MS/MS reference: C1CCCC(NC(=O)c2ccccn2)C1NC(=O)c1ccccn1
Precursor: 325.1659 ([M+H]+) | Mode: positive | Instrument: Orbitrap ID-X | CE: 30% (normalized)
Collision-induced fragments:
<pre>
peak_mz 81.069 | int 184
peak_mz 96.044 | int 21
peak_mz 98.096 | int 25
peak_mz 123.055 | int 865
peak_mz 124.039 | int 99
peak_mz 147.080 | int 22
peak_mz 175.076 | int 20
peak_mz 185.107 | int 126
peak_mz 202.134 | int 178
peak_mz 203.118 | int 1000
peak_mz 214.134 | int 27
peak_mz 307.155 | int 46
peak_mz 325.166 | int 172
</pre>
